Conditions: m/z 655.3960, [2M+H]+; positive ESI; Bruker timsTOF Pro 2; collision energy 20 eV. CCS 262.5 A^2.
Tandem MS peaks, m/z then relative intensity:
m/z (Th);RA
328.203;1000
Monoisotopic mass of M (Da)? 327.1947. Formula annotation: C19H25N3O2. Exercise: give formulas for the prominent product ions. 328.203 C19H26N3O2+.
